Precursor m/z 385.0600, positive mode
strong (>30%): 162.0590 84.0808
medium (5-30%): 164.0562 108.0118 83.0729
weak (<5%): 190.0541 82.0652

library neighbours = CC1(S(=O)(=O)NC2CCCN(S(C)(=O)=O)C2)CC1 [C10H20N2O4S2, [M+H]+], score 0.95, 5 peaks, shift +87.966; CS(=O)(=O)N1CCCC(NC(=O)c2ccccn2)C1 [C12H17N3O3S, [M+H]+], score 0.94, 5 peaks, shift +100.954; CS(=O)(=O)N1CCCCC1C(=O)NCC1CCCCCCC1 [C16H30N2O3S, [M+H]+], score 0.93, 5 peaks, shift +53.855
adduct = [M+H]+
neutral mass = 384.0522
formula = C14H16ClF3N2O3S
fragments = 162.0590 C6H12NO2S+; 108.0118 C2H6NO2S+; 84.0808 C5H10N+; 83.0729 C5H9N+
groups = amide, sulfonamide, benzene ring, piperidine, trifluoromethyl, aryl chloride
smiles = CS(=O)(=O)N1CCCC(C(=O)Nc2ccc(Cl)c(C(F)(F)F)c2)C1
instrument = Bruker timsTOF Pro 2
collision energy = 40 eV
ccs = 181.8
